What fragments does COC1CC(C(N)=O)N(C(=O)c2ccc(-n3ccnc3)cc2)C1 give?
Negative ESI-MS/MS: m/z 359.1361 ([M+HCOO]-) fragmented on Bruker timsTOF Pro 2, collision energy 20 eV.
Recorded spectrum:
(281.104 100)
(313.131 90)
(186.068 9)
(282.113 6)
(282.102 4)
(295.120 3)
(263.095 3)
CCS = 195.5
